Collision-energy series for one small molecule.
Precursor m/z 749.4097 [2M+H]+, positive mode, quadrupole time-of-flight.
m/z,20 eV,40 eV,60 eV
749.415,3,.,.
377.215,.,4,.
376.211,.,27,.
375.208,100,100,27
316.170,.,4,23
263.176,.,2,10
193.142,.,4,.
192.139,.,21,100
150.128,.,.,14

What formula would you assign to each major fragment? 375.208 C21H28FN2O3+; 316.170 C19H23FNO2+. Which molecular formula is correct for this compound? C21H27FN2O3. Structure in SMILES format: CC(=O)NC12CC3CC(C1)CC(C(=O)NCCOc1ccccc1F)(C3)C2.
